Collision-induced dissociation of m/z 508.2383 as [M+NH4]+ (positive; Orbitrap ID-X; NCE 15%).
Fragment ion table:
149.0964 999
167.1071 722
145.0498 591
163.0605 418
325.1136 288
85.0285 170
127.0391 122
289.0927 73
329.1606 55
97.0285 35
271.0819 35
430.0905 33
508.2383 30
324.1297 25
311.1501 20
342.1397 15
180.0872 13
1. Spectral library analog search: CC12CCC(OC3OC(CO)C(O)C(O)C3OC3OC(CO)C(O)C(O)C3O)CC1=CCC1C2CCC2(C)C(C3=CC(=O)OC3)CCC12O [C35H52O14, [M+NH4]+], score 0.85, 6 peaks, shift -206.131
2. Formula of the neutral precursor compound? C22H34O12
3. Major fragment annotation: 167.1071 C10H15O2+; 149.0964 C10H13O+; 145.0498 C6H9O4+
4. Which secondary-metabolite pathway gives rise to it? Terpenoids / Monoterpenoids / Secoiridoid monoterpenoids
5. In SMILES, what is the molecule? CC1=C(C(=O)OC2OC(COC3OC(CO)C(O)C(O)C3O)C(O)C(O)C2O)C(C)(C)CC=C1
6. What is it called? jasminoside R
7. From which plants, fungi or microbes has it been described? Gardenia jasminoides
